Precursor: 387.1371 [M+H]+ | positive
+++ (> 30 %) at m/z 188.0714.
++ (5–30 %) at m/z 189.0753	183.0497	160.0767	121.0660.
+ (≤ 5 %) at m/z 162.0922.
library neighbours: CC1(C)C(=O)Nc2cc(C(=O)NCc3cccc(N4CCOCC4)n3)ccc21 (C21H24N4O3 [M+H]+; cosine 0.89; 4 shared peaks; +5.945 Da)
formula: C20H22N2O4S
fragments: 188.0714 C11H10NO2+, 160.0767 C10H10NO+
rdbe: 11
groups: amide, lactam, sulfone, benzene ring
smiles: C(=O)(NC(C)c1ccc(S(C)(=O)=O)cc1)c1cccc(N2CCCC2=O)c1
instrument: Bruker timsTOF Pro 2
collision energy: 40 eV
ccs: 183.8
